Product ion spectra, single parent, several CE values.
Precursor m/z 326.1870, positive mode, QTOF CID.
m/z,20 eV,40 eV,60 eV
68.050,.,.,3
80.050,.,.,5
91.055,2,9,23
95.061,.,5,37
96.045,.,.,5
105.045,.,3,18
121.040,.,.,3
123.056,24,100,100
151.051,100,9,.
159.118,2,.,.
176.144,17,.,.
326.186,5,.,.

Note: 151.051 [C7H7N2O2+] is the top peak at low CE, replaced by 123.056 [C6H7N2O+] once the energy is high.
{"adduct": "[M+H]+", "formula": "C19H23N3O2", "smiles": "Cc1ccc(=O)n(CC(=O)NCC2(Cc3ccccc3)CCC2)n1", "name": "N-[(1-benzylcyclobutyl)methyl]-2-(3-methyl-6-oxo-1,6-dihydropyridazin-1-yl)acetamide"}
